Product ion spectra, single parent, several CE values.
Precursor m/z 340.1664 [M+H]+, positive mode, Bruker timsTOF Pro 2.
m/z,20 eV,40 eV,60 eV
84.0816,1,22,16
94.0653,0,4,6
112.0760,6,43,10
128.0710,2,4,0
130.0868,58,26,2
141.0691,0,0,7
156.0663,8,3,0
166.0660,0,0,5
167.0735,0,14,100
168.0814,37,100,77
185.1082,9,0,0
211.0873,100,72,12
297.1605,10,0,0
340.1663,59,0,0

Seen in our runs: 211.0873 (C13H11N2O+) tops the low-energy scan, 167.0735 (C12H9N+) tops the high-energy scan.
Neutral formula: C19H21N3O3
Elucidated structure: O=C(O)C1CCN(C(=O)NCc2cccc(-c3ccccn3)c2)CC1
